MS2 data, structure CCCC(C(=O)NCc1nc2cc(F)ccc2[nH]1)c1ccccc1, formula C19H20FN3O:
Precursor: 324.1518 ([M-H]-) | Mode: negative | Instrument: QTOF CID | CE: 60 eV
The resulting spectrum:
148.044 = 79 / 135.037 = 100 / 133.067 = 9
